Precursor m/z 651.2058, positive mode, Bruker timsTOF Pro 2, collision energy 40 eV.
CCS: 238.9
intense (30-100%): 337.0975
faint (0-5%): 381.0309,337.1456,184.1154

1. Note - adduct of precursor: [2M+Na]+
2. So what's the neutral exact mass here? 314.1078
3. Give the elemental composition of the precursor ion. C28H32F4N4NaO8+
4. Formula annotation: C14H16F2N2O4
5. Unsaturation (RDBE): 7
6. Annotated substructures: amide, methoxy, benzene ring, pyrrolidine, aryl fluoride
7. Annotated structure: COC1CC(C(N)=O)N(C(=O)COc2ccc(F)cc2F)C1
